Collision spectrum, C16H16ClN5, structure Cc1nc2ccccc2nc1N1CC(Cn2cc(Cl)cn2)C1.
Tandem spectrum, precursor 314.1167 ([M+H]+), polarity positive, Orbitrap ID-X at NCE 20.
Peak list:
172.0868 | 4% C10H10N3+
212.1182 | 15% C13H14N3+
314.1165 | 100% C16H17ClN5+
